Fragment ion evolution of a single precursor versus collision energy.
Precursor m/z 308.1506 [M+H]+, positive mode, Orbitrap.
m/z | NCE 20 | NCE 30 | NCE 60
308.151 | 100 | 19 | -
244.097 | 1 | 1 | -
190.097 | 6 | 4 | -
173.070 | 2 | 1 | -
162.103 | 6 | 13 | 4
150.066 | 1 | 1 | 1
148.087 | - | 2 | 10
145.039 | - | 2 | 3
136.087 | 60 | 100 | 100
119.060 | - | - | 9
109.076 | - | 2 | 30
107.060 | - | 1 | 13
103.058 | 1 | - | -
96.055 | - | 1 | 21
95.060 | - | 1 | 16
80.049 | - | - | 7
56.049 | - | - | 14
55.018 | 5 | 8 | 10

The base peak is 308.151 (C17H18N5O+) when the collision energy is low and 136.087 (C7H10N3+) when it is high.
Determine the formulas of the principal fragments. 162.103 C9H12N3+, 136.087 C7H10N3+, 109.076 C6H9N2+, 107.060 C6H7N2+, 96.055 C4H6N3+, 95.060 C5H7N2+, 56.049 C3H6N+
Which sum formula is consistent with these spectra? C17H17N5O
What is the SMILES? Cc1cnc(C)c(N2CC(c3nc(-c4ccccc4)no3)C2)n1
